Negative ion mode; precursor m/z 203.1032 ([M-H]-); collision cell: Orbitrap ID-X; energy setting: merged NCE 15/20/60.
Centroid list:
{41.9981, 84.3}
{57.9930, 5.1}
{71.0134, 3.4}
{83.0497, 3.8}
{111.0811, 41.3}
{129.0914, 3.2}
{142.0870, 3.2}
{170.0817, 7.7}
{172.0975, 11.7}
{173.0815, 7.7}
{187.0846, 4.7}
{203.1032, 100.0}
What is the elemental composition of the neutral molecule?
C8H16N2O4
Please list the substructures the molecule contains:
amide
Candidate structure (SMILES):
O=C(CCCCCCC(=O)NO)NO
Compound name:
Suberohydroxamic acid
